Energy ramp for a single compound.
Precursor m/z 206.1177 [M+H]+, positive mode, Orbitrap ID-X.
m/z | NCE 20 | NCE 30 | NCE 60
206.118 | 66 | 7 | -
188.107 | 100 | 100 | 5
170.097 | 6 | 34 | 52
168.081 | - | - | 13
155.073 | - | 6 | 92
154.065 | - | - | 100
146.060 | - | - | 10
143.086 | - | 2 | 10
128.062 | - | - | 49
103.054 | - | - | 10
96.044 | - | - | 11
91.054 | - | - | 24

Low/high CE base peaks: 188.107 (C12H14NO+) / 154.065 (C11H8N+).
Write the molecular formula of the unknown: C12H15NO2. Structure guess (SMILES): Cc1ccc(N2CCCC2)c(C(=O)O)c1.
